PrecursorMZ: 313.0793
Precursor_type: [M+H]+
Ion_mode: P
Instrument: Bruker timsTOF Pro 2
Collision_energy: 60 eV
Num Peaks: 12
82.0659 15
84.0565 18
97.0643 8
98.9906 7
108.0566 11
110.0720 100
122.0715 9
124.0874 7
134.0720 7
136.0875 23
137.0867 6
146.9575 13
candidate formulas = C12H16N4O2S2 (+1.8 ppm), C11H18ClFN2O3S (+3.1 ppm), C12H11ClF2N6 (+5.9 ppm), C7H16F3N2O6P (+7.1 ppm), C16H18ClFOS (-9.8 ppm); 72 CHNOPSFCl formulas within 10 ppm
formula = C12H16N4O2S2
smiles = O=S(=O)(c1cccs1)N1CCCC(c2nncn2C)C1
